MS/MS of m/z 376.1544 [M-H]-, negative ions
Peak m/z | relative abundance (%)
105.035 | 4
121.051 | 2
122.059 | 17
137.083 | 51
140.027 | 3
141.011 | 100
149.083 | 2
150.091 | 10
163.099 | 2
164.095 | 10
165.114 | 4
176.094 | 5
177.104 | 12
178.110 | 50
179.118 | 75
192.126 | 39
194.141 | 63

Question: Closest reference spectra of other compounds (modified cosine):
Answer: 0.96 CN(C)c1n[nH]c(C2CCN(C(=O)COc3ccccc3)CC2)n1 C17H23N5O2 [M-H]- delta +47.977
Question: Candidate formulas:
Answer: C18H24ClN5O2 (-0.5 ppm), C16H28FN3O2S2 (+2.6 ppm), C16H23ClF3N5 (+6.0 ppm), C11H26F3N7S2 (-7.0 ppm), C21H20FN5O (-9.3 ppm); 84 CHNOPSFCl formulas within 10 ppm
Question: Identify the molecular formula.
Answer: C18H24ClN5O2
Question: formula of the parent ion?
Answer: C18H23ClN5O2-
Question: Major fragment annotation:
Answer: 194.141 C9H16N5-, 192.126 C9H14N5-, 178.110 C8H12N5-, 164.095 C7H10N5-, 150.091 C9H12NO-, 141.011 C7H6ClO-, 137.083 C6H9N4-, 122.059 C7H8NO-
Question: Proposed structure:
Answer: Cc1cc(Cl)ccc1OCC(=O)N1CCC(c2nc(N(C)C)n[nH]2)CC1
Question: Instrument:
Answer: Bruker timsTOF Pro 2
Question: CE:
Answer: 60 eV
Question: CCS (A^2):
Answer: 199.8
